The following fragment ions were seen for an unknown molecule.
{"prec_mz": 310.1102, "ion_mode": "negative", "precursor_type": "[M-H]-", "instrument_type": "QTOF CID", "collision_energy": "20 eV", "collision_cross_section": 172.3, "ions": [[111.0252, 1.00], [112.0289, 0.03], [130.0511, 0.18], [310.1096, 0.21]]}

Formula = C15H18FNO5
Smiles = c1cccc(OCCCC(=O)N2CCOCC2C(=O)O)c1F
